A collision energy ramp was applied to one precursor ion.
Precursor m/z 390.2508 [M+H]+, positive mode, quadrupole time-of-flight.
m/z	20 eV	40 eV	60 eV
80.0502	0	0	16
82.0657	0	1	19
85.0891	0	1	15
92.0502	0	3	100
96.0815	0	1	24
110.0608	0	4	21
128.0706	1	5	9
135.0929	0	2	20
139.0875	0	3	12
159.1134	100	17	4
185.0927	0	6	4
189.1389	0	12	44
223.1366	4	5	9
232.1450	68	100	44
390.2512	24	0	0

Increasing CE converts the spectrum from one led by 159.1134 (C7H15N2O2+) to one led by 92.0502 (C6H6N+).
What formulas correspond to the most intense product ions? 232.1450 C13H18N3O+, 189.1389 C12H17N2+, 159.1134 C7H15N2O2+, 139.0875 C7H11N2O+, 135.0929 C8H11N2+, 110.0608 C6H8NO+, 96.0815 C6H10N+, 92.0502 C6H6N+. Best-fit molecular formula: C20H31N5O3. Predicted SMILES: CNC(=O)CC1CN(C(=O)NCC2CCN(Cc3ccncc3)CC2)CC1O.
